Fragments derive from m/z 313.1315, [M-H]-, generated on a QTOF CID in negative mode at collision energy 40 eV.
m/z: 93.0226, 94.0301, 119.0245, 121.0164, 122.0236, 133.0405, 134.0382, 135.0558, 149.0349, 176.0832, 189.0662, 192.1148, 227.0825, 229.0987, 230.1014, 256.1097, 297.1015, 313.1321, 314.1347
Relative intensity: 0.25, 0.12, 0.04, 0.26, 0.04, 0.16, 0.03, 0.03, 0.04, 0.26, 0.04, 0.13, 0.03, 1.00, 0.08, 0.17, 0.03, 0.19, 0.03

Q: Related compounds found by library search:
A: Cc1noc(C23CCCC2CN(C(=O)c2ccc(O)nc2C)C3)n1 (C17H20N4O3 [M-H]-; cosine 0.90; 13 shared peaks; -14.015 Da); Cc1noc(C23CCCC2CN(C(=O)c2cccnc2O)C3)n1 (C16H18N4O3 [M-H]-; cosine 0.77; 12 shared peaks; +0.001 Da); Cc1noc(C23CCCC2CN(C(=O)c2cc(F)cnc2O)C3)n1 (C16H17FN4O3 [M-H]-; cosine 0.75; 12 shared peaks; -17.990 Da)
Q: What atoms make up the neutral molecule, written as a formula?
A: C16H18N4O3
Q: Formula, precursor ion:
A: C16H17N4O3-
Q: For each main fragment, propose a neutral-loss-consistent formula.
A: 229.0987 C13H13N2O2-; 192.1148 C10H14N3O-; 176.0832 C9H10N3O-; 133.0405 C7H5N2O-; 94.0301 C5H4NO-
Q: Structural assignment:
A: Cc1noc(C23CCCC2CN(C(=O)c2ccc(O)nc2)C3)n1
